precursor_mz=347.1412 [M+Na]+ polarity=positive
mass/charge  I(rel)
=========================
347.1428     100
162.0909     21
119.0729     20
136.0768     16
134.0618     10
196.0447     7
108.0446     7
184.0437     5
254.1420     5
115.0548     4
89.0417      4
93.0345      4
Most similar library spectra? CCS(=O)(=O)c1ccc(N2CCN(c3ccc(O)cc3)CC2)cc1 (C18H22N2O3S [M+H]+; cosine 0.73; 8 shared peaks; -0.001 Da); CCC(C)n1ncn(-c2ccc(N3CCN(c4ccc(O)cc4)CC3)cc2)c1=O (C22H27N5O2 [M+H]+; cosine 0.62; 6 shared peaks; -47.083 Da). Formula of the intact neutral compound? C16H24N2O3S. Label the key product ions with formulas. 162.0909 C10H12NO+, 136.0768 C8H10NO+, 119.0729 C8H9N+. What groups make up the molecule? amide; sulfone; tertiary amine; benzene ring; piperidine. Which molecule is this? 3-[(3-methanesulfonylpiperidin-1-yl)methyl]-N,N-dimethylbenzamide. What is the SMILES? CN(C)C(=O)c1cccc(CN2CCCC(S(C)(=O)=O)C2)c1. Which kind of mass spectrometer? Bruker timsTOF Pro 2. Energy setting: 20/40/60 eV combined. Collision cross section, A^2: 148.0.
